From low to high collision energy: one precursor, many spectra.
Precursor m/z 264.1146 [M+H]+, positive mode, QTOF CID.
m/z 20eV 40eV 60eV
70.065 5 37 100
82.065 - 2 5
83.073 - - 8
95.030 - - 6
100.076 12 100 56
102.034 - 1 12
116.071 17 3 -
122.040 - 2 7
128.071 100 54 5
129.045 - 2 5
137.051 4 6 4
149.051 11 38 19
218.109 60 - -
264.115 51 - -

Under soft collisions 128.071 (C6H10NO2+) leads; under hard collisions 70.065 (C4H8N+) leads.
Formula:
C13H14FN3O2
Write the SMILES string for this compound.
O=C(O)C1CCCN1Cc1nc2c(F)cccc2[nH]1
